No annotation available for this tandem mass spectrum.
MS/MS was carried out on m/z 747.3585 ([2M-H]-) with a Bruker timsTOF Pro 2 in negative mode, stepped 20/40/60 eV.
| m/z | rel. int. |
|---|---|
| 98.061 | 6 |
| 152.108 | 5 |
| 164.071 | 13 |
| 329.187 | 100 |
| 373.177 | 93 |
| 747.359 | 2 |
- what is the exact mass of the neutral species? 374.1842
- Which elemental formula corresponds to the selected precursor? C40H51N4O10-
- Assign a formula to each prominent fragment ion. 373.177 C20H25N2O5-, 329.187 C19H25N2O3-, 164.071 C9H10NO2-, 152.108 C9H14NO-, 98.061 C5H8NO-
- Propose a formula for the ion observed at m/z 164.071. C9H10NO2-
- Neutral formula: C20H26N2O5
- Count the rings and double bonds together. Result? 9
- Which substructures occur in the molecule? carboxylic acid; amide; benzene ring; piperidine
- Resolved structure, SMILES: C1CCC1(C(=O)O)C(=O)NC1CCN(C(=O)c2ccc(OCC)cc2)CC1
